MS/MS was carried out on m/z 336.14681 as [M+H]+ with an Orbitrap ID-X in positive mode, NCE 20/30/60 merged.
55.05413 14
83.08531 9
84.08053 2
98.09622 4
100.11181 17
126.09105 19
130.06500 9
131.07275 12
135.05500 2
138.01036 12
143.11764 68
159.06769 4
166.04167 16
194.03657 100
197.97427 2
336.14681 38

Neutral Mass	335.1401
Formula	C17H22ClN3O2
Precursor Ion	C17H23ClN3O2+
Fragments	194.03657 C10H9ClNO+; 143.11764 C7H15N2O+; 126.09105 C7H12NO+
Groups	lactam; urea; benzene ring; piperidine; aryl chloride
Smiles	CC1CCCN(C(=O)NC2CC(=O)N(c3ccc(Cl)cc3)C2)C1
